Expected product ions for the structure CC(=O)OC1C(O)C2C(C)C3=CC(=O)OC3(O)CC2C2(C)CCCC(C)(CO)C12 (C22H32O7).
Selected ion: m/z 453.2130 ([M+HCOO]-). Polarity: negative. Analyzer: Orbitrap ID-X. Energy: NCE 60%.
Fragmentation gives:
ms2 = [(44.998,0.025,"CHO2-"),(59.014,1.000,"C2H3O2-"),(83.050,0.037,"C5H7O-"),(97.066,0.035,"C6H9O-"),(106.042,0.058,"C7H6O-"),(107.050,0.044,"C7H7O-"),(109.066,0.028,"C7H9O-"),(121.066,0.117,"C8H9O-"),(149.024,0.114,"C8H5O3-"),(163.113,0.025,"C11H15O-"),(165.128,0.036,"C11H17O-"),(177.128,0.066,"C12H17O-"),(221.008,0.131),(229.159,0.034,"C16H21O-"),(231.175,0.028,"C16H23O-"),(243.174,0.021,"C17H23O-"),(255.174,0.091,"C18H23O-"),(271.169,0.047,"C18H23O2-"),(273.185,0.084,"C18H25O2-"),(303.195,0.318,"C19H27O3-")]
